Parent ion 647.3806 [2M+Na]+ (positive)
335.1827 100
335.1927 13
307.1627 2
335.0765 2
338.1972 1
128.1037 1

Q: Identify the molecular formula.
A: C18H24N4O
Q: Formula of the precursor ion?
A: C36H48N8NaO2+
Q: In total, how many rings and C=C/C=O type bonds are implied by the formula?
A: 9
Q: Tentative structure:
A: Cc1cnn(CC2CCCN2C(=O)CCCc2ccccn2)c1
Q: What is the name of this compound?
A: 1-{2-[(4-methyl-1H-pyrazol-1-yl)methyl]pyrrolidin-1-yl}-4-(pyridin-2-yl)butan-1-one
Q: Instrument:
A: Bruker timsTOF Pro 2
Q: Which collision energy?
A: stepped 20/40/60 eV
Q: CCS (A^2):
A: 251.2
